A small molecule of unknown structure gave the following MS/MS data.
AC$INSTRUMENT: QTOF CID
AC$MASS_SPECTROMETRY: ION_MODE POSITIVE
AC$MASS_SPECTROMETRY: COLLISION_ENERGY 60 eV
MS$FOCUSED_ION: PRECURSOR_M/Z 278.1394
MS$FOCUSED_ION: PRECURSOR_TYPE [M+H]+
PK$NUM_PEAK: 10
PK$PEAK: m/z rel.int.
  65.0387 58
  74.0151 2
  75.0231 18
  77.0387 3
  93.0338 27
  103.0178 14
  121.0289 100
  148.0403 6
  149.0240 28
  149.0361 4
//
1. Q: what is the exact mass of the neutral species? 277.1314
2. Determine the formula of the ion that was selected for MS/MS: C15H20NO4+
3. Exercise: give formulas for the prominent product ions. 149.0240 C8H5O3+; 121.0289 C7H5O2+; 93.0338 C6H5O+; 75.0231 C6H3+; 65.0387 C5H5+
4. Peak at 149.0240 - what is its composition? C8H5O3+
5. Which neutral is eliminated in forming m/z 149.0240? C7H15NO
6. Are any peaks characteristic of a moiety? 77.0387 = phenyl
7. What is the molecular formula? C15H19NO4
8. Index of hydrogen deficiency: 7
9. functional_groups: carboxylic acid; amide; benzene ring
10. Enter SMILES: CCN(CC1CCCO1)C(=O)c1cccc(C(=O)O)c1
